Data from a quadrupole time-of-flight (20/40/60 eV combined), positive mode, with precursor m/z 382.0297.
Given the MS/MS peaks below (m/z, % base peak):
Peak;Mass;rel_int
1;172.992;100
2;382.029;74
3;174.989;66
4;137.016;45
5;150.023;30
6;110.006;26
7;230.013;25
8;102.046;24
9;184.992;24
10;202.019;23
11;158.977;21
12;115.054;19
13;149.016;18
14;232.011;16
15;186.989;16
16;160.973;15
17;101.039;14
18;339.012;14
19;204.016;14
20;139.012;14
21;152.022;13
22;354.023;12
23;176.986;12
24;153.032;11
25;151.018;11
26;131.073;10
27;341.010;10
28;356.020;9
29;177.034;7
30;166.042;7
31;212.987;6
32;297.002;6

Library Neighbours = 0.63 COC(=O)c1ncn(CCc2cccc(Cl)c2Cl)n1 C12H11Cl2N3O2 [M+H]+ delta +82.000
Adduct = [M+H]+
Formula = C15H13Cl2N5OS
Fragments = 230.013 C10H10Cl2NO+, 202.019 C9H10Cl2N+, 172.992 C8H7Cl2+, 166.042 C9H9ClN+, 158.977 C7H5Cl2+, 137.016 C8H6Cl+, 102.046 C8H6+, 101.039 C8H5+
Smiles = O=C(Cn1nnc(-c2cccs2)n1)NCCc1ccc(Cl)cc1Cl
